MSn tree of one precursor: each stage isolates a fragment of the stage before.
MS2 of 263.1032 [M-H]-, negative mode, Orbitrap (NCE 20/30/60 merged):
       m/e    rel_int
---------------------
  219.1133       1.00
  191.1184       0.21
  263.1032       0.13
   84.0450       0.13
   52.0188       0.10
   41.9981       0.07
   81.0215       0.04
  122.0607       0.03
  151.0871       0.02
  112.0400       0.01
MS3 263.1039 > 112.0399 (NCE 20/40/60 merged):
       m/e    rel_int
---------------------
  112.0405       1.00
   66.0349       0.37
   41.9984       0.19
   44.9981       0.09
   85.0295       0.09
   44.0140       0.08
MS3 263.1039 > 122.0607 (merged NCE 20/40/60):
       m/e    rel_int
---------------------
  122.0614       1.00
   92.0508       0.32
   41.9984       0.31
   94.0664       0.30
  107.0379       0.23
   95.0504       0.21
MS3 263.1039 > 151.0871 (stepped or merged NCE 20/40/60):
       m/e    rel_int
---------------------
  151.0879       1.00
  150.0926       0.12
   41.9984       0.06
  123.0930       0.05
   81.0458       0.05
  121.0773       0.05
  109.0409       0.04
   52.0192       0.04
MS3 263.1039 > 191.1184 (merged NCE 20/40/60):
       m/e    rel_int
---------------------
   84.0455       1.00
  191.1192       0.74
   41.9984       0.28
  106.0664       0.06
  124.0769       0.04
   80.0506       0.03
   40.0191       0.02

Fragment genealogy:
C13H15N2O4- -(C8H9NO2)-> C5H6NO2-
C13H15N2O4- -(C6H7NO3)-> C7H8NO-
C13H15N2O4- -(C5H4O3)-> C8H11N2O-
C13H15N2O4- -(C2O3)-> C11H15N2O-
Question: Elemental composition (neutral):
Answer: C13H16N2O4
Question: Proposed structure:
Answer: O=C(O)c1ncoc1C1CCCN(C(=O)C2CC2)C1
